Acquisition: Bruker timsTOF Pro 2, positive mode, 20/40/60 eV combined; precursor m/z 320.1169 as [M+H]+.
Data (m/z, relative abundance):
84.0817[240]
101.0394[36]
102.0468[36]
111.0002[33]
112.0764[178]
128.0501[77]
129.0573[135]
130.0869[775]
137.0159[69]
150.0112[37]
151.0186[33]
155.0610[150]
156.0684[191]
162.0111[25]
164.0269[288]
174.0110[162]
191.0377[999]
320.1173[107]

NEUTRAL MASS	319.1088
PRECURSOR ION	C16H19ClN3O2+
FRAGMENTS	191.0377 C10H8ClN2+; 130.0869 C6H12NO2+; 84.0817 C5H10N+
FORMULA	C16H18ClN3O2
RDBE	9
GROUPS	carboxylic acid, tertiary amine, benzene ring, pyrrolidine, pyrazole, aryl chloride
SMILES	CC1(C(=O)O)CCN(Cc2c[nH]nc2-c2cccc(Cl)c2)C1
NAME	1-{[3-(3-chlorophenyl)-1H-pyrazol-4-yl]methyl}-3-methylpyrrolidine-3-carboxylic acid
